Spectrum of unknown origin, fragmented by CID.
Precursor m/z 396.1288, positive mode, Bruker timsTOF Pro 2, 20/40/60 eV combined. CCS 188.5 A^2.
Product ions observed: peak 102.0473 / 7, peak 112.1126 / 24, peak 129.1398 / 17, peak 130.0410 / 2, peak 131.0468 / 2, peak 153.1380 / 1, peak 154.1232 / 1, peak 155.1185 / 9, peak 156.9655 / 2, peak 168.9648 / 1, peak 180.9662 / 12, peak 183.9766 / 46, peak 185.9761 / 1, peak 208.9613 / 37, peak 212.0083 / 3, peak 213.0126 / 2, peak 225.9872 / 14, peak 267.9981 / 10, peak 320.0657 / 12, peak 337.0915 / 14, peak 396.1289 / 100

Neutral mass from [M+H]+: 396.1288 - 1.0073 = 395.1215 Da.
Elemental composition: C18H26BrN3O2, +1.7 ppm, RDBE 7.
Observed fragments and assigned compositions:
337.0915 C16H22BrN2O+, loss of C2H5NO
320.0657 C16H19BrNO+, loss of C2H8N2O
267.9981 C11H11BrNO2+, loss of C7H16N2
225.9872 C9H9BrNO+, loss of C9H18N2O
208.9613 C9H6BrO+, loss of C9H21N3O
183.9766 C7H7BrN+, loss of C11H20N2O2
180.9662 C8H6Br+, loss of C10H21N3O2
129.1398 C7H17N2+, loss of C11H10BrNO2
112.1126 C7H14N+, loss of C11H13BrN2O2
For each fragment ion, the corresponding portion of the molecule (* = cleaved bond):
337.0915 *C(CC(=O)N1CCCC(C(C)N)C1)c1ccc(Br)cc1
320.0657 *C(CC(=O)N1CCCC(C(*)C)C1)c1ccc(Br)cc1
267.9981 *C(=O)CC(NC(C)=O)c1ccc(Br)cc1
225.9872 *C(NC(C)=O)c1ccc(Br)cc1
These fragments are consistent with N-{3-[3-(1-aminoethyl)piperidin-1-yl]-1-(4-bromophenyl)-3-oxopropyl}acetamide, C18H26BrN3O2 (CC(=O)NC(CC(=O)N1CCCC(C(C)N)C1)c1ccc(Br)cc1).
